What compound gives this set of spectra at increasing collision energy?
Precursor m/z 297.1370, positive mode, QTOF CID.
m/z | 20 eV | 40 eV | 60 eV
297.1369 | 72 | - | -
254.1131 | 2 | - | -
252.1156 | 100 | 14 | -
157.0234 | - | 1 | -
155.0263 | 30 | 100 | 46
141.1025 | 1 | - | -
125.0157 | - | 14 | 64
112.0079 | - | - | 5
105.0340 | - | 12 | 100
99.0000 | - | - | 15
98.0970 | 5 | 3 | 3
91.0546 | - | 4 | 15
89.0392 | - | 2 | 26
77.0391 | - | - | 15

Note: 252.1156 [C14H19ClNO+] is the top peak at low CE, replaced by 105.0340 [C7H5O+] once the energy is high.
Question: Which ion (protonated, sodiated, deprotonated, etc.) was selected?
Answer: [M+H]+
Question: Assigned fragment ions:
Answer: 252.1156 C14H19ClNO+, 155.0263 C8H8ClO+, 125.0157 C7H6Cl+, 105.0340 C7H5O+, 99.0000 C5H4Cl+, 91.0546 C7H7+, 89.0392 C7H5+, 77.0391 C6H5+
Question: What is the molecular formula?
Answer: C15H21ClN2O2
Question: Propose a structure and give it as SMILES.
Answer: c1(Cl)c(CN2CCCCC2(C)C(N)=O)cccc1OC
